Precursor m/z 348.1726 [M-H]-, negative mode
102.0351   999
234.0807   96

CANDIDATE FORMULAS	C15H29Cl2N5 (-0.4 ppm), C18H24FN3O3 (-0.8 ppm), C10H26ClF2N7O2 (-1.7 ppm), C21H23N3O2 (+2.4 ppm), C13H28ClN7S (-4.8 ppm); 38 CHNOPSFCl formulas within 10 ppm
FORMULA	C21H23N3O2
PRECURSOR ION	C21H22N3O2-
SMILES	N#Cc1ccc(C(=O)Nc2ccc(CCN3CCC(O)CC3)cc2)cc1
INSTRUMENT	Bruker timsTOF Pro 2
COLLISION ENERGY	60 eV
CCS	199.1
